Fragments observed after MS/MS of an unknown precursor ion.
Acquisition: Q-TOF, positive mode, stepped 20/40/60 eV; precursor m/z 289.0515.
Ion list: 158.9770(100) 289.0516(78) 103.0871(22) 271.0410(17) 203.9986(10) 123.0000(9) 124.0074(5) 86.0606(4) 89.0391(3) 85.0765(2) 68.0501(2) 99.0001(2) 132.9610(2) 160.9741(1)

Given [M+H]+, one obtains M = 289.0515 - 1.0073 = 288.0442 Da.
For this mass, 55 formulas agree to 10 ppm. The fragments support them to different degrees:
C7H11ClF2N4O4 +1.9 ppm, 91%
C12H14Cl2N2O2 +3.4 ppm, 99%
C11H14ClN2O3P +4.1 ppm, 99%
Parsimony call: C12H14Cl2N2O2 (+3.4 ppm, RDBE 6) beats C11H14ClN2O3P, which covers the fragments equally but needs more heteroatom kinds.
Annotated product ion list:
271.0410 C12H13Cl2N2O+, loss of water (H2O)
203.9986 C8H8Cl2NO+, loss of C4H7NO
158.9770 C7H5Cl2+, loss of C5H10N2O2
123.0000 C7H4Cl+, loss of C5H11ClN2O2
103.0871 C4H11N2O+, loss of C8H4Cl2O
Here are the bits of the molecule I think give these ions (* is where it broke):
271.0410 *C1CNCC1NC(=O)Cc1c(Cl)cccc1Cl
203.9986 *NC(=O)Cc1c(Cl)cccc1Cl
158.9770 *Cc1c(Cl)cccc1Cl
103.0871 *NC1CNCC1O
This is rac-2-(2,6-dichlorophenyl)-N-[(3R,4S)-4-hydroxypyrrolidin-3-yl]acetamide (C12H14Cl2N2O2): O=C(Cc1c(Cl)cccc1Cl)NC1CNCC1O
